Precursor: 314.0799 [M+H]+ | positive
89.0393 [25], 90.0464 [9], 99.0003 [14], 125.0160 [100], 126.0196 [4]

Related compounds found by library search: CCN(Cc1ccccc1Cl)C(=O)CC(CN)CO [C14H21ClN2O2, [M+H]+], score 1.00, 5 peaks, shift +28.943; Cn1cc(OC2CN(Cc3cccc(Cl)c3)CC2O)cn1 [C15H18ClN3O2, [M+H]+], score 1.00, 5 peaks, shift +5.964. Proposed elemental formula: C14H16ClNO5. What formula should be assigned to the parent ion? C14H17ClNO5+. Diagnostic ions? 125.0160 = chlorobenzyl. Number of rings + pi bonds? 7. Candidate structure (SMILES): O=C(O)CN(Cc1ccc(Cl)cc1)C(=O)C1COCCO1. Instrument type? Bruker timsTOF Pro 2. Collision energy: 60 eV. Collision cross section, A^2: 168.4.
